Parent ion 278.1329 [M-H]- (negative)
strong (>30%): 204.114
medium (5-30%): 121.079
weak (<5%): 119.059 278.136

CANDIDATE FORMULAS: C14H21N3OS (-1.3 ppm), C16H22ClNO (+4.2 ppm), C11H22FN3O2S (-5.4 ppm); 15 CHNOPSFCl formulas within 10 ppm
FORMULA: C14H21N3OS
FRAGMENTS: 204.114 C11H14N3O-; 121.079 C7H9N2-
RDBE: 6
SMILES: CC1CN(C(=O)c2[nH]nc3c2CCCC3)CC(C)S1
INSTRUMENT: Bruker timsTOF Pro 2
COLLISION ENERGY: 20/40/60 eV combined
CCS: 170.2
